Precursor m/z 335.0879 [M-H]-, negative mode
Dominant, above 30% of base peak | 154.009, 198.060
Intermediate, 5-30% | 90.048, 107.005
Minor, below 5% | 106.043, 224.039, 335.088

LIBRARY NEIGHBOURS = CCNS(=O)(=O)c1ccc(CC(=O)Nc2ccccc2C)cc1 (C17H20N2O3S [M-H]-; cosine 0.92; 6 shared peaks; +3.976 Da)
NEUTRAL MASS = 336.0944
FORMULA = C16H17FN2O3S
SMILES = c1(CC(=O)Nc2cccc(F)c2)ccc(S(=O)(=O)NCC)cc1
INSTRUMENT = Bruker timsTOF Pro 2
COLLISION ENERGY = stepped 20/40/60 eV
CCS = 179.5
